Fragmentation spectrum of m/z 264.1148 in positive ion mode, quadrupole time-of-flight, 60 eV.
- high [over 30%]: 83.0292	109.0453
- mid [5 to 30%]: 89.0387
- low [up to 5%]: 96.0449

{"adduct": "[M+H]+", "candidate_formulas": "C14H18NO2P (0.0 ppm), C13H14FN3O2 (+2.0 ppm), C10H15F2N3O3 (-2.4 ppm), C11H19FNO3P (-4.3 ppm), C13H17N3OS (-6.5 ppm); 15 CHNOPSFCl formulas within 10 ppm", "formula": "C13H14FN3O2", "fragments": "109.0453 C7H6F+, 89.0387 C7H5+", "groups": "urea; benzene ring; aryl fluoride", "name": "1-[(4-fluorophenyl)methyl]-3-[(3-methyl-1,2-oxazol-5-yl)methyl]urea", "smiles": "Cc1cc(CNC(=O)NCc2ccc(F)cc2)on1"}
